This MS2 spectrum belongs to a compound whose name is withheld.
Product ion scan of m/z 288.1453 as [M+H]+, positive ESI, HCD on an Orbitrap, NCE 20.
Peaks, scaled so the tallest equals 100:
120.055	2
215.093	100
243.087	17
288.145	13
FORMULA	C14H17N5O2
SMILES	O=C(c1nccn2ccnc12)N1CCCC1C(=O)N(C)C
